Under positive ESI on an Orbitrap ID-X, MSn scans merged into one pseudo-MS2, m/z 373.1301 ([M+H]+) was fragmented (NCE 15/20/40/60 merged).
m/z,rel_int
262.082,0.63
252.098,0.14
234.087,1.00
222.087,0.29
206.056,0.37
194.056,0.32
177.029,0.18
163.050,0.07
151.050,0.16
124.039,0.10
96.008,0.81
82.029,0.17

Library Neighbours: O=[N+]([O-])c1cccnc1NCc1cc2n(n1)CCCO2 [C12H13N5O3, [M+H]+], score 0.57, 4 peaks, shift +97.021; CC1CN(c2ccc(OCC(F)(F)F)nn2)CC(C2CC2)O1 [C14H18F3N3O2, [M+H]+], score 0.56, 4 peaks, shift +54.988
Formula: C18H17FN4O4
Precursor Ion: C18H18FN4O4+
Rdbe: 12
Smiles: CCOc1ccnc2c1c(=O)n(CC(=O)Nc1ccccc1F)c(=O)n2C
